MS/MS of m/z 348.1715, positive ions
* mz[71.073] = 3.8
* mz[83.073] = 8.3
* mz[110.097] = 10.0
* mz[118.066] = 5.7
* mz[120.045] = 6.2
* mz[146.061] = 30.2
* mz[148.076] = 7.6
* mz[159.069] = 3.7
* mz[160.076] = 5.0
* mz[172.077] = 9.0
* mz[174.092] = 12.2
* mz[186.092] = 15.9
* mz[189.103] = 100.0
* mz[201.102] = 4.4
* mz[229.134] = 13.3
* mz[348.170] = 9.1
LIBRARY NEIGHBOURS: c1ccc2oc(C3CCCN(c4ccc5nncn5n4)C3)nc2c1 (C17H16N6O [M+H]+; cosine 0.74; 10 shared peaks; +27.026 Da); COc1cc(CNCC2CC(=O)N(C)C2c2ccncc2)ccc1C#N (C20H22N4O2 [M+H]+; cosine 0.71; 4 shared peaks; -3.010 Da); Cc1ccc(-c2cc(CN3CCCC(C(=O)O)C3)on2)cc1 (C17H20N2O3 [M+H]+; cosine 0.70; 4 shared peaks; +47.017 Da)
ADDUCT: [M+H]+
FORMULA: C21H21N3O2
FRAGMENTS: 189.103 C11H13N2O+, 186.092 C12H12NO+, 146.061 C9H8NO+
SMILES: N#Cc1cccc(OCCN2CCCC(c3nc4ccccc4o3)C2)c1
NAME: 3-{2-[3-(1,3-benzoxazol-2-yl)piperidin-1-yl]ethoxy}benzonitrile
INSTRUMENT: Bruker timsTOF Pro 2
COLLISION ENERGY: 40 eV
CCS: 185.1
